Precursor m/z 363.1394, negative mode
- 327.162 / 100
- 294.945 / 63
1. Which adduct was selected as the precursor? [M+Cl]-
2. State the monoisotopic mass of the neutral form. 328.1699
3. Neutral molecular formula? C18H21FN4O
4. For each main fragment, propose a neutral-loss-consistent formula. 327.162 C18H20FN4O-
5. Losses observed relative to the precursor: ClH (hydrogen chloride) to 327.162
6. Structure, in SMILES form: CCc1ncc(NC(=O)N2CCC(Cc3ccc(F)cc3)C2)cn1
7. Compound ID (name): N-(2-ethylpyrimidin-5-yl)-3-[(4-fluorophenyl)methyl]pyrrolidine-1-carboxamide
8. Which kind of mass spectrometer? Orbitrap ID-X
9. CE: merged NCE 15/20/60
